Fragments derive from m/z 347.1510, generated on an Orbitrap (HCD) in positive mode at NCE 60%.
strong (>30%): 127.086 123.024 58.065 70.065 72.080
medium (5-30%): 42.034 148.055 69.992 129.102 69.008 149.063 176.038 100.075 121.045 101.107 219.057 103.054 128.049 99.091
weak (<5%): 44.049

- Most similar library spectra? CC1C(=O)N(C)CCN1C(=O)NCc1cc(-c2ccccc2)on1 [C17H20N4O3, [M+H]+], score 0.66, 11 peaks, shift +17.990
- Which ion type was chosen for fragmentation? [M+H]+
- what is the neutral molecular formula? C17H19FN4O3
- Major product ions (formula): 148.055 C9H7FN+; 129.102 C6H13N2O+; 127.086 C6H11N2O+; 72.080 C4H10N+; 70.065 C4H8N+; 69.008 C2HN2O+; 58.065 C3H8N+; 42.034 C2H4N+
- SMILES: Cc1c(NC(=O)N2CC(=O)N(C)C(C)C2)noc1-c1ccccc1F
